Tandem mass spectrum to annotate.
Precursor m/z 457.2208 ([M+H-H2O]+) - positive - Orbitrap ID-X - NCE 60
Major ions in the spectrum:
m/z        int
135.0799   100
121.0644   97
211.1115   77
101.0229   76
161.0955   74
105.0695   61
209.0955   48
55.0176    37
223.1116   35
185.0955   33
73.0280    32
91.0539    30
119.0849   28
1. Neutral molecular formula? C26H34O8
2. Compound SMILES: CC1CC2C(C(O)CC3(C)C2CCC3(O)C(=O)COC(=O)CCC(=O)O)C2(C)C=CC(=O)C=C12
3. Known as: Methylprednisolone hemisuccinate
